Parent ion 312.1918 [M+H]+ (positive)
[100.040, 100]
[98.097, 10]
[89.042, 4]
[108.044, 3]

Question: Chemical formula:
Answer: C15H25N3O4
Question: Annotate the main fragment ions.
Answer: 108.044 C6H6NO+; 100.040 C4H6NO2+; 98.097 C6H12N+
Question: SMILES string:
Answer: CCNC(=O)C1(NC(=O)CCN2CCOC2=O)CCCCC1
Question: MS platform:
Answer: Bruker timsTOF Pro 2
Question: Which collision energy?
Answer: 60 eV
Question: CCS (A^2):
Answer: 170.5
